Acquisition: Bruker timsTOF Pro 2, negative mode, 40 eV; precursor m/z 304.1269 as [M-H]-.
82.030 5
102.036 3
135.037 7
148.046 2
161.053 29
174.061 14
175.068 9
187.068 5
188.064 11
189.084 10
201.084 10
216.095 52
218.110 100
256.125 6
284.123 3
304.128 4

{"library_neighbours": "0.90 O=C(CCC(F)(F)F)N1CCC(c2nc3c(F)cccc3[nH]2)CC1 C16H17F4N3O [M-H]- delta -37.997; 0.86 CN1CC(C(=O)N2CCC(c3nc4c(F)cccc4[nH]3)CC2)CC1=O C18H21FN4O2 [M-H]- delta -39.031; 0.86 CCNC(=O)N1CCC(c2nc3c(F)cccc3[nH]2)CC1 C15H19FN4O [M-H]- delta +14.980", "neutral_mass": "305.1340", "candidate_formulas": "C16H17F2N3O (+0.7 ppm), C18H21ClFN (-1.6 ppm), C13H24ClN3OS (+4.3 ppm), C11H17F6N3 (+4.9 ppm); 26 CHNOPSFCl formulas within 10 ppm", "formula": "C16H17F2N3O", "fragments": "218.110 C12H13FN3-, 201.084 C12H10FN2-, 161.053 C9H6FN2-", "smiles": "N1(C(=O)C2CC2F)CCC(c2nc3c(F)cccc3[nH]2)CC1"}
